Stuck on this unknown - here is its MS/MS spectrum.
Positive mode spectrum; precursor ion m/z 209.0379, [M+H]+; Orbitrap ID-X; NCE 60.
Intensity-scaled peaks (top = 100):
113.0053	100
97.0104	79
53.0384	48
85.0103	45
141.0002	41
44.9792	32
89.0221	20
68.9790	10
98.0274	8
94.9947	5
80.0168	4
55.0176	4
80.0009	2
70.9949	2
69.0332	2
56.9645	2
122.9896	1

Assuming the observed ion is [M+H]+, M is 209.0379 - 1.0073 = 208.0306 Da.
How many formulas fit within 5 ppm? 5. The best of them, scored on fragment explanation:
C9H8N2O2S -0.1 ppm, 95%
C8H10ClFO3 +1.8 ppm, 13%
C9H5F5 -2.5 ppm, 12%
C7H10FO4P +2.6 ppm, 15%
m/z 113.0053 unexplained by C7H10FO4P; explained by C9H8N2O2S as C5H5OS+.
Formula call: C9H8N2O2S | -0.1 ppm | RDBE 7
With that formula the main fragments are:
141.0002 C6H5O2S+, loss of C3H4N2
113.0053 C5H5OS+, loss of C4H4N2O
97.0104 C5H5S+, loss of C4H4N2O2
94.9947 C5H3S+, loss of C4H6N2O2
85.0103 C4H5S+, loss of C5H4N2O2
Fragments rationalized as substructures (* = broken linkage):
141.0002 *Cc1ccc(C(=O)O)s1
113.0053 *C(=O)c1ccc(*)s1
97.0104 *Cc1ccc(*)s1
94.9947 *Cc1ccc(*)s1
Here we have 5-(1H-pyrazol-1-ylmethyl)thiophene-2-carboxylic acid, C9H8N2O2S, whose SMILES is O=C(O)c1ccc(Cn2cccn2)s1.
